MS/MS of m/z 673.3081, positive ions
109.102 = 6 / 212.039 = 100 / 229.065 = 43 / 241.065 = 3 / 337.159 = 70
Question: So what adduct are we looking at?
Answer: [2M+H]+
Question: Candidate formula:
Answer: C17H24N2O3S
Question: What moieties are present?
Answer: amide; aniline nitrogen; sulfonamide; benzene ring
Question: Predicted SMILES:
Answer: Cc1ccc(C(=O)NC2CC23CCCCC3)cc1NS(C)(=O)=O
Question: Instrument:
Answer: Bruker timsTOF Pro 2
Question: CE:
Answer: 40 eV
Question: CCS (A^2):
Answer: 254.2
